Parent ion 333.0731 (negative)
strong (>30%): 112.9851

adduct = [M+Cl]-
candidate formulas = C12H24Cl2N2S (-0.1 ppm), C13H13F3N4O (-1.5 ppm), C12H17F3O5 (+3.0 ppm), C15H17ClF2N2 (-3.8 ppm); 18 CHNOPSFCl formulas within 5 ppm
formula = C13H13F3N4O
smiles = CCC(=O)NCc1cn(-c2cccc(C(F)(F)F)c2)nn1
instrument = Orbitrap ID-X
collision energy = stepped or merged NCE 15/20/60
